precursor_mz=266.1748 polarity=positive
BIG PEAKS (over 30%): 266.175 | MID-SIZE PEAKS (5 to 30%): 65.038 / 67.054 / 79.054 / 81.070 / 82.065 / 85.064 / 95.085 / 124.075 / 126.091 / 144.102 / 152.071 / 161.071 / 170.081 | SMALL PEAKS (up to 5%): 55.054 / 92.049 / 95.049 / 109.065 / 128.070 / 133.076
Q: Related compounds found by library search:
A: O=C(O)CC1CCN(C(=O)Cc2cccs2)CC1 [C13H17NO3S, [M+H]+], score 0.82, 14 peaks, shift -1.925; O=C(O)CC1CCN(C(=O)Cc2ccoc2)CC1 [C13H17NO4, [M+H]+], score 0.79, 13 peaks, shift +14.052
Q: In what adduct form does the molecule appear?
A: [M+H]+
Q: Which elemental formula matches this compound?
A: C15H23NO3
Q: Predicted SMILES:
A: O=C(O)CC1CCN(C(=O)C2CCC=CCC2)CC1
Q: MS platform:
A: Orbitrap ID-X
Q: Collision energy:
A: merged NCE 20/45/60
